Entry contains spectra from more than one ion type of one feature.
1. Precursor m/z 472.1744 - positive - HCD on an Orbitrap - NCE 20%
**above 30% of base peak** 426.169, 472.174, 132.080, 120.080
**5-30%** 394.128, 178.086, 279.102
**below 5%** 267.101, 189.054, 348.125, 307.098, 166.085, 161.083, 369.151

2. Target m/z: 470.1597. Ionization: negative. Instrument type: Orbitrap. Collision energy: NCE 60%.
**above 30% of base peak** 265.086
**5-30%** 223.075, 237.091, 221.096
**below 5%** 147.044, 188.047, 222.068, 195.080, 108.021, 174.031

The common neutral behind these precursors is 471.1671 from 472.1744 as [M+H]+; 471.1670 from 470.1597 as [M-H]-.
What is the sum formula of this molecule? C28H25NO6. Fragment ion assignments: from the [M-H]- precursor, 265.086 C17H13O3-, 237.091 C16H13O2-, 223.075 C15H11O2-, 221.096 C16H13O-, 147.044 C9H7O2-. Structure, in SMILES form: Cc1c(Cc2ccccc2)c(=O)oc2cc(OCC(=O)NC(Cc3ccccc3)C(=O)O)ccc12.
